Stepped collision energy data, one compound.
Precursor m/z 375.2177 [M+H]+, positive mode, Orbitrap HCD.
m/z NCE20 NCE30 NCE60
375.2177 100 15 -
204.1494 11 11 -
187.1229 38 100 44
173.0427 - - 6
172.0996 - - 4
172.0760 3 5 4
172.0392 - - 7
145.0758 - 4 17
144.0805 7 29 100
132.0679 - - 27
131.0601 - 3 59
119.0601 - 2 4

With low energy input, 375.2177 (C23H27N4O+) is the prominent product ion; with high energy input, 144.0805 (C10H10N+) is.
1. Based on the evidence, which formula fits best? C23H26N4O
2. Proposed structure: CC(C)CC(NC(=O)Cc1cn(C)c2ccccc12)c1nc2ccccc2[nH]1
